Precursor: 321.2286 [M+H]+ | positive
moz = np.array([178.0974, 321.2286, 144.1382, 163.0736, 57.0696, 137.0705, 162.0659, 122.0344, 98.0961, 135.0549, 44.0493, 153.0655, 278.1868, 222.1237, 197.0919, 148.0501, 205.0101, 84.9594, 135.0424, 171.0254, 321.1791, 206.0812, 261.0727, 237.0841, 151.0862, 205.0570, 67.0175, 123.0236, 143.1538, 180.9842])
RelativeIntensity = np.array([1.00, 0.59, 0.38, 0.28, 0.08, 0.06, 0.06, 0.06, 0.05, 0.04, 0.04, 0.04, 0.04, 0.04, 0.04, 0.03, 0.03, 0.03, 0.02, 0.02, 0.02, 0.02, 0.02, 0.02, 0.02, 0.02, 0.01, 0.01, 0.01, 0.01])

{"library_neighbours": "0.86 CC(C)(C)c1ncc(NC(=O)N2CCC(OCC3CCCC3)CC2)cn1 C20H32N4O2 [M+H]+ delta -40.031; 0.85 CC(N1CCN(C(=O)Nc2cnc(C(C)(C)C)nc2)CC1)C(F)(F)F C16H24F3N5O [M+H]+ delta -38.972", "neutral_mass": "320.2212", "candidate_formulas": "C17H28N4O2 (+0.3 ppm), C12H29ClN8 (+3.0 ppm), C14H29FN4O3 (-3.3 ppm), C16H32O6 (+4.5 ppm); 7 CHNOPSFCl formulas within 5 ppm", "formula": "C17H28N4O2", "fragments": "178.0974 C9H12N3O+; 163.0736 C8H9N3O+; 162.0659 C8H8N3O+; 144.1382 C8H18NO+; 137.0705 C7H9N2O+; 122.0344 C5H4N3O+; 98.0961 C6H12N+; 57.0696 C4H9+", "diagnostic_ions": "57.0696 = butyl cation", "smiles": "CCOCC1CCCN(C(=O)Nc2cnc(C(C)(C)C)nc2)C1", "instrument": "Orbitrap ID-X", "collision_energy": "stepped or merged NCE 20/30/60"}
